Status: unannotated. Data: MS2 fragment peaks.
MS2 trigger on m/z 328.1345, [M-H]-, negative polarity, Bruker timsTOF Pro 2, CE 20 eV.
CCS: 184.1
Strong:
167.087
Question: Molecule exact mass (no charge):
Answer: 329.1416
Question: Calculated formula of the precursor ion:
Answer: C22H18NO2-
Question: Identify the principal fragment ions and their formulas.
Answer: 167.087 C13H11-
Question: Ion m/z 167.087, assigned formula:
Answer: C13H11-
Question: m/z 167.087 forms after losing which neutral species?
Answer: C9H7NO2
Question: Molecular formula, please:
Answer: C22H19NO2
Question: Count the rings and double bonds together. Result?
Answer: 14
Question: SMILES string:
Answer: c12ccccc1C(NC(=O)C(c1ccccc1)c1ccccc1)CO2
Question: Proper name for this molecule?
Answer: N-(2,3-dihydro-1-benzofuran-3-yl)-2,2-diphenylacetamide
